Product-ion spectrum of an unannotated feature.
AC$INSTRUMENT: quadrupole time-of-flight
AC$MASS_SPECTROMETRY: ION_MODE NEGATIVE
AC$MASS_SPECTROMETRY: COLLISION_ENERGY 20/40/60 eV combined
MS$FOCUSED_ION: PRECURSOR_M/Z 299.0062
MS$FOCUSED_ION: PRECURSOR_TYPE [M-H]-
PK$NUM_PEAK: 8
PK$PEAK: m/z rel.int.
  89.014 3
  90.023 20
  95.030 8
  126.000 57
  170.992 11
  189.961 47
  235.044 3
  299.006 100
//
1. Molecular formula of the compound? C12H10ClFN2O2S
2. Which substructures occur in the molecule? aniline nitrogen, sulfonamide, benzene ring, pyridine, aryl fluoride, aryl chloride
3. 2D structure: O=S(=O)(Cc1cccc(F)c1)Nc1cc(Cl)ccn1
4. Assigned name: N-(4-chloropyridin-2-yl)-1-(3-fluorophenyl)methanesulfonamide
